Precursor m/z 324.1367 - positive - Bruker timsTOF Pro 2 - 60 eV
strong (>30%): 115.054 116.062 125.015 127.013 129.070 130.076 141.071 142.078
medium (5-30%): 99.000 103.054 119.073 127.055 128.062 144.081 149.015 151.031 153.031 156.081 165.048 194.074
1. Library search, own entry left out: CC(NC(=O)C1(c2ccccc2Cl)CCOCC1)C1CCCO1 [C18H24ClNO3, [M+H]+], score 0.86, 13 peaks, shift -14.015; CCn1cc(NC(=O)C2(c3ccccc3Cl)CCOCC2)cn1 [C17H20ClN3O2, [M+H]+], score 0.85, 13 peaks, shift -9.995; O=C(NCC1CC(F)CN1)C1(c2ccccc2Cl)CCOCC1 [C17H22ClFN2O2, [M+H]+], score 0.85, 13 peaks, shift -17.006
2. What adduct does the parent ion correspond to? [M+H]+
3. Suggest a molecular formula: C17H22ClNO3
4. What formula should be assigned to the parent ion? C17H23ClNO3+
5. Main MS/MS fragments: 142.078 C11H10+; 130.076 C10H10+; 125.015 C7H6Cl+
6. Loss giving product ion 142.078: C6H13ClNO3
7. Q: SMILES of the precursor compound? C1(c2ccc(Cl)cc2)CN(C(=O)COCC2CC2)CC1CO
